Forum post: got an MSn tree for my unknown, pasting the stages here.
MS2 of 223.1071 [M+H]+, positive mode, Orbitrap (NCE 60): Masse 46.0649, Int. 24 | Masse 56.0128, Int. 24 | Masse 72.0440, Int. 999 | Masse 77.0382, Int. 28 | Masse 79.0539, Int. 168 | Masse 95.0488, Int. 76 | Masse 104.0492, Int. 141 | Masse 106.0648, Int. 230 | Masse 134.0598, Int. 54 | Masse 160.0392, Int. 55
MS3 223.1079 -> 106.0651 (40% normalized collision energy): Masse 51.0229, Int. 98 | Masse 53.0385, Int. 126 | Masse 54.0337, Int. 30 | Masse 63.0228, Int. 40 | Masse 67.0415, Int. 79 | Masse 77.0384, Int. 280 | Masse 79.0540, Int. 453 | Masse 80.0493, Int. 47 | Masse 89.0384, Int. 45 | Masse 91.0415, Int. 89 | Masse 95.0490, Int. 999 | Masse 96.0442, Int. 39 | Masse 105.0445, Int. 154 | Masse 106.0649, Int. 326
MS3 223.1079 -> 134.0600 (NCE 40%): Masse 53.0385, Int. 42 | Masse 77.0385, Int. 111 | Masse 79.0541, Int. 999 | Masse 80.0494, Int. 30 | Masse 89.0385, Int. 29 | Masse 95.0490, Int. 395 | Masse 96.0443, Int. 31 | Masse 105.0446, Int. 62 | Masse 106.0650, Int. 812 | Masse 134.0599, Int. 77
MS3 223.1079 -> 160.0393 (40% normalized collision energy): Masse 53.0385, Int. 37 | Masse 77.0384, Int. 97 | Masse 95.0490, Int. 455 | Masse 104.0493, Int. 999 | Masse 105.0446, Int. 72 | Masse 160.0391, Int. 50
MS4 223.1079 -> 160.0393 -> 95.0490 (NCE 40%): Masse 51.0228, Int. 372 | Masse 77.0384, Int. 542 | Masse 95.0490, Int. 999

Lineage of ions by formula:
C11H15N2O3+ -(C4H7NO3)-> C7H8N+
C11H15N2O3+ -(C3H7NO2)-> C8H8NO+
C11H15N2O3+ -(C2H9NO)-> C9H6NO2+
1. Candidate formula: C11H14N2O3
2. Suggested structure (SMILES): Cc1ccc(NC(=O)N(C)C)c(C(=O)O)c1
